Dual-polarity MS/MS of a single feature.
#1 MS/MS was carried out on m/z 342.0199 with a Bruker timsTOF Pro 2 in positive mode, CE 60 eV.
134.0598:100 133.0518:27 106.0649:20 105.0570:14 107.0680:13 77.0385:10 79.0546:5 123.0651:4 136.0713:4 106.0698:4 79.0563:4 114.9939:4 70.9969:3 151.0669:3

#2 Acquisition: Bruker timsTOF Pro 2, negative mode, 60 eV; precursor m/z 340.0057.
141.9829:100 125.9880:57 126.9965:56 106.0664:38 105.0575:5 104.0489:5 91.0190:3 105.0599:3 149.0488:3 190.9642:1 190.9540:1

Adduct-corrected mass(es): 341.0126 from 342.0199 as [M+H]+, 341.0130 from 340.0057 as [M-H]-.
Question: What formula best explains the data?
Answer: C14H12ClNO5S
Question: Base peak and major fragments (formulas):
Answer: from the [M+H]+ precursor, 134.0598 C8H8NO+, 106.0649 C7H8N+, 105.0570 C7H7N+, 79.0546 C6H7+, 77.0385 C6H5+
Question: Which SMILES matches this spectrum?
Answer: Cc1cc(NS(=O)(=O)c2cccc(Cl)c2O)ccc1C(=O)O
Question: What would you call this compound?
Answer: 4-(3-chloro-2-hydroxybenzenesulfonamido)-2-methylbenzoic acid
